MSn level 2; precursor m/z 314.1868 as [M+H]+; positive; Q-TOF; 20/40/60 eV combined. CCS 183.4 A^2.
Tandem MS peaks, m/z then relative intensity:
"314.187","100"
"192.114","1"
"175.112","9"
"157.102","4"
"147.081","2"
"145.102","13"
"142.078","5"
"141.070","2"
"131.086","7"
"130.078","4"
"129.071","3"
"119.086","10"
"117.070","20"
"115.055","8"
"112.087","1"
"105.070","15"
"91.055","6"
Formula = C18H23N3O2
Smiles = CCn1cc(NC(=O)C2(c3ccc(C)cc3)CCOCC2)cn1
Name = N-(1-ethyl-1H-pyrazol-4-yl)-4-(4-methylphenyl)oxane-4-carboxamide
